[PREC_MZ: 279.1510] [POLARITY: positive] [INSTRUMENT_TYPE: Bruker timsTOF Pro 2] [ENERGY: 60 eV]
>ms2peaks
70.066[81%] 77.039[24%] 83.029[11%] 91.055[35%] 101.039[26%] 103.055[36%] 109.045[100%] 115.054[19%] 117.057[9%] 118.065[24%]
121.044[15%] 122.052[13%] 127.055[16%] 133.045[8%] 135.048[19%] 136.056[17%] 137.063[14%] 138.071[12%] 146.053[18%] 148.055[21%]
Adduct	[M+H]+
Formula	C15H19FN2O2
Smiles	O=C(CNC1CC1)N1CCOC(c2ccccc2F)C1
